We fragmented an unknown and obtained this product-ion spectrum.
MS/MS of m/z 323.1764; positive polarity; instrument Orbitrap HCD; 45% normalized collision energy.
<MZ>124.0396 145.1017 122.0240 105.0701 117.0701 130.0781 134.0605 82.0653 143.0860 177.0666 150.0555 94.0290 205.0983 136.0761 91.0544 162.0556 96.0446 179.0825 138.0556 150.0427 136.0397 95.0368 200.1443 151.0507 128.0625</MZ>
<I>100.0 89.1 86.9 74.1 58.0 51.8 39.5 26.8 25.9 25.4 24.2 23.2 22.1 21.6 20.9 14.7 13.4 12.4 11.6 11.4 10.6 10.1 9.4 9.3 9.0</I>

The [M+H]+ assignment implies a neutral mass of 323.1764 - 1.0073 = 322.1691 Da.
Mass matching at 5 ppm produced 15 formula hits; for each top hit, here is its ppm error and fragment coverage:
C17H23FN2O3 -0.5 ppm, 100%
C11H24FN6O2P +2.7 ppm, 56%
C20H22N2O2 +3.1 ppm, 100%
C10H20F2N8O2 +4.3 ppm, 62%
Candidate C20H22N2O2 preferred (+3.1 ppm, RDBE 11); candidates such as C17H23FN2O3 achieve the same coverage only with more heteroatom kinds.
Consistent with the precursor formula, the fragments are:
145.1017 C11H13+, loss of C9H10N2O2
134.0605 C8H8NO+, loss of C12H15NO
130.0781 C10H10+, loss of C10H13N2O2
124.0396 C6H6NO2+, loss of C14H17N
122.0240 C6H4NO2+, loss of C14H19N
117.0701 C9H9+, loss of C11H14N2O2
105.0701 C8H9+, loss of C12H14N2O2
Annotation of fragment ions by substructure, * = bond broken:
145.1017 *C1CC(c2ccccc2C)C1
134.0605 *C(=O)N(C1CC1)C1CC(*)C1
130.0781 *c1ccccc1C1CC(*)C1
124.0396 *C(=O)c1cncc(O)c1
It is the C20H22N2O2 compound drawn as Cc1ccccc1C1CC(N(C(=O)c2cncc(O)c2)C2CC2)C1.
